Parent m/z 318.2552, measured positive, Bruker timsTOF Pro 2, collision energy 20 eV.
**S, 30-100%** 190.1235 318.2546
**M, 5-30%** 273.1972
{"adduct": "[M+H]+", "candidate_formulas": "C17H36NO2P (-1.4 ppm), C19H31N3O (+3.8 ppm), C16H35N3OS (-6.8 ppm); 6 CHNOPSFCl formulas within 10 ppm", "formula": "C19H31N3O", "precursor_ion": "C19H32N3O+", "fragments": "273.1972 C17H25N2O+; 190.1235 C12H16NO+", "rdbe": "6", "smiles": "CCN(c1ccc(C(=O)NC2(CN(C)C)CCC2)cc1)C(C)C"}
